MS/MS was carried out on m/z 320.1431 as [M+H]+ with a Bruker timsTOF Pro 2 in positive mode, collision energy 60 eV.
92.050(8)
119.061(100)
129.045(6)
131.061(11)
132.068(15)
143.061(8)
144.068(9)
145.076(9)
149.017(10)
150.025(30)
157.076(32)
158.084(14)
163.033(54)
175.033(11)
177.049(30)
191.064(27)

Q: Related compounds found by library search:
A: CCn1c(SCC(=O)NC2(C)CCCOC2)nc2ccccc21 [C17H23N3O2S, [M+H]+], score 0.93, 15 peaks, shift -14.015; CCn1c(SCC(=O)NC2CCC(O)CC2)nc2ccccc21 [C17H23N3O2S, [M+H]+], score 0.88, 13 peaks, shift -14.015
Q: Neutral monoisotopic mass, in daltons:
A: 319.1354
Q: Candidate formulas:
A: C16H21N3O2S (+1.2 ppm), C11H24F3N3S2 (-1.7 ppm), C9H21F3N5O2P (-8.4 ppm), C13H23Cl2N5 (+8.7 ppm); 40 CHNOPSFCl formulas within 10 ppm
Q: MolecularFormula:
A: C16H21N3O2S
Q: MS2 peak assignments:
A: 191.064 C10H11N2S+, 177.049 C9H9N2S+, 175.033 C9H7N2S+, 163.033 C8H7N2S+, 150.025 C7H6N2S+, 132.068 C8H8N2+, 131.061 C8H7N2+, 119.061 C7H7N2+
Q: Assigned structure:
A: c12ccccc1nc(SCC(=O)NCC1CCCO1)n2CC
